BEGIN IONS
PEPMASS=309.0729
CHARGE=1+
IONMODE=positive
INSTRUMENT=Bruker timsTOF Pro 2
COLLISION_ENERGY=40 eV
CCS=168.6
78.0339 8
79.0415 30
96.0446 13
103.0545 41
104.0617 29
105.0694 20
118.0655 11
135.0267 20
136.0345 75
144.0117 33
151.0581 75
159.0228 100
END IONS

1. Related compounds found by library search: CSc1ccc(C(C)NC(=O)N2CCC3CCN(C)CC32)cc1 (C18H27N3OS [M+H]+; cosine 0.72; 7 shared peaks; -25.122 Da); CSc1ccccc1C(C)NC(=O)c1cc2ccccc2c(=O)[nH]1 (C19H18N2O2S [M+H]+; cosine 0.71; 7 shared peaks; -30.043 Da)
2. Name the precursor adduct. [M+H]+
3. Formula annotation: C14H16N2O2S2
4. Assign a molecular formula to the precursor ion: C14H17N2O2S2+
5. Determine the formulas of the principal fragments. 151.0581 C9H11S+, 144.0117 C5H6NO2S+, 136.0345 C8H8S+, 103.0545 C8H7+, 79.0415 C5H5N+
6. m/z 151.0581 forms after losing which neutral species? C5H6N2O2S
7. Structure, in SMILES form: CSCC(NS(=O)(=O)c1cccnc1)c1ccccc1
8. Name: N-[2-(methylsulfanyl)-1-phenylethyl]pyridine-3-sulfonamide
